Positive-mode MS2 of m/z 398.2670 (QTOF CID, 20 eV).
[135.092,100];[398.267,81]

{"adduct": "[M+H]+", "candidate_formulas": "C18H32FN7O2 (-1.1 ppm), C23H34F3NO (+1.2 ppm), C21H31N7O (+1.8 ppm), C13H32FN9O4 (+9.0 ppm); 36 CHNOPSFCl formulas within 10 ppm", "formula": "C21H31N7O", "precursor_ion": "C21H32N7O+", "fragments": "135.092 C8H11N2+", "name": "N,N-dimethyl-3-[({1-[6-(morpholin-4-yl)pyrimidin-4-yl]piperidin-3-yl}amino)methyl]pyridin-4-amine", "smiles": "CN(C)c1ccncc1CNC1CCCN(c2cc(N3CCOCC3)ncn2)C1"}
